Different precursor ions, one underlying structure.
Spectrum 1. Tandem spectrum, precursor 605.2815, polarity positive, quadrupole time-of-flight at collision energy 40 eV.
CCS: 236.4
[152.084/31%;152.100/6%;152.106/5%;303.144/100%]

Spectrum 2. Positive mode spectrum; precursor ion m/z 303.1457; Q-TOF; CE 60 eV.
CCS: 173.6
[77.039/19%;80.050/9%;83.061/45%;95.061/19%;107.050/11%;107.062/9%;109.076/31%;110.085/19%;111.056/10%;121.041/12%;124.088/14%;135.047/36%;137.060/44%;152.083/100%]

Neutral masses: 302.1371 from 605.2815 as [2M+H]+, 302.1384 from 303.1457 as [M+H]+.
Chemical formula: C15H18N4O3. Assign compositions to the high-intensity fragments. from the [M+H]+ precursor, 152.083 C7H10N3O+, 137.060 C8H9O2+, 135.047 C8H7O2+, 109.076 C6H9N2+, 95.061 C5H7N2+. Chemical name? 3-({[(1,3,5-trimethyl-1H-pyrazol-4-yl)carbamoyl]amino}methyl)benzoic acid. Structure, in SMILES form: Cc1nn(C)c(C)c1NC(=O)NCc1cccc(C(=O)O)c1.
